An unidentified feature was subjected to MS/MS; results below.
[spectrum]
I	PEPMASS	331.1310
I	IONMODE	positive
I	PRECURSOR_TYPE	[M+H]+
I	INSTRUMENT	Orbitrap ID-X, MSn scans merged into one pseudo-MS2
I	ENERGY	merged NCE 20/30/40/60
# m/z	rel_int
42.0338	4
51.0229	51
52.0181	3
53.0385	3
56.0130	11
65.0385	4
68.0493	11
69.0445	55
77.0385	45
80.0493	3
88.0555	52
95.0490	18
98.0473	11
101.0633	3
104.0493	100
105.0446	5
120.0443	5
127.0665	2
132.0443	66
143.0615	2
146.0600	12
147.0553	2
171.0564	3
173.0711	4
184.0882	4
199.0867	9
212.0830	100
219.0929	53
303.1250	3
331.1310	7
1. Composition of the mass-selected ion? C15H16FN6O2+
2. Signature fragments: 77.0385 = phenyl
3. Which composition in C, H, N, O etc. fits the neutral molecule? C15H15FN6O2
4. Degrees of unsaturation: 11
5. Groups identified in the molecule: amide; benzene ring; pyrrolidine
6. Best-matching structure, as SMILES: n1nn(CC(=O)N2CC(F)CC2c2nc(C)no2)c2ccccc12
